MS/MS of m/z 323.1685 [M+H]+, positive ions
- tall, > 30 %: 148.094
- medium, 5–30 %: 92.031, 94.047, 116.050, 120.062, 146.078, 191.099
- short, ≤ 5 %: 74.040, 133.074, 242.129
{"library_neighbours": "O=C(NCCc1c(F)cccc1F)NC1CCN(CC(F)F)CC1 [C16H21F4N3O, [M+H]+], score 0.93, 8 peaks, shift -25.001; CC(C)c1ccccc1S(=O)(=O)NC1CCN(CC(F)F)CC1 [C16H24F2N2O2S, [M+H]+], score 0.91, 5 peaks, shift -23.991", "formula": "C16H20F2N4O", "rdbe": "8", "smiles": "N#Cc1cccc(CNC(=O)NC2CCN(CC(F)F)CC2)c1", "instrument": "Bruker timsTOF Pro 2", "collision_energy": "40 eV", "ccs": "171.1"}
